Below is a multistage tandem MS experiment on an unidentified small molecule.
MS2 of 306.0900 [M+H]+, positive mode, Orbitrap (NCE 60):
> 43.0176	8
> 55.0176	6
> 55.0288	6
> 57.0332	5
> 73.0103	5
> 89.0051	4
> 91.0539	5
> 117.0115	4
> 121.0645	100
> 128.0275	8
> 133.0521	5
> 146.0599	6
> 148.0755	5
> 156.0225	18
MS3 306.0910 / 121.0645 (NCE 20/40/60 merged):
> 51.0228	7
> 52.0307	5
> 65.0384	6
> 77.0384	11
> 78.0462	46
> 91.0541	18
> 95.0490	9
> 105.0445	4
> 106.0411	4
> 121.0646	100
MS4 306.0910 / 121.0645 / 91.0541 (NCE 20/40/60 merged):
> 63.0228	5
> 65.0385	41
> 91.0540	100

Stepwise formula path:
C14H16N3O3S+, minus C6H7N3O2S gives C8H9O+, minus CH2O gives C7H7+
1. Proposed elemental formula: C14H15N3O3S
2. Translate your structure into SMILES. COc1ccc(Cc2n[nH]c(SCC(C)=O)nc2=O)cc1
